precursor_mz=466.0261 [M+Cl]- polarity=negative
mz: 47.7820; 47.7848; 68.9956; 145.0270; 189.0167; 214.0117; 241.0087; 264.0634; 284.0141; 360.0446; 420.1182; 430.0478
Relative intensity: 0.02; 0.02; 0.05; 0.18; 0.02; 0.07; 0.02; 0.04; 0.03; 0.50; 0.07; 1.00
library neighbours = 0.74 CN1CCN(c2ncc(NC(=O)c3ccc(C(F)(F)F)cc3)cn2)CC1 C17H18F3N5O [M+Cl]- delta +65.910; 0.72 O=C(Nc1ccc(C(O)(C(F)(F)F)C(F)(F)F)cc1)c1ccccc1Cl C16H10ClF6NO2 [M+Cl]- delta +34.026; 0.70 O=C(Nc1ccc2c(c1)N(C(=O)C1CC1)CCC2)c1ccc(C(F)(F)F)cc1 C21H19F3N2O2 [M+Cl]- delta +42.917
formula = C17H10F9NO2
precursor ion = C17H10ClF9NO2-
neutral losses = ClH (hydrogen chloride) to 430.0478
groups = amide; alcohol; benzene ring; trifluoromethyl
smiles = FC(F)(F)C(O)(c1ccc(NC(=O)c2ccc(C(F)(F)F)cc2)cc1)C(F)(F)F
instrument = Orbitrap ID-X
collision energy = merged NCE 15/20/60
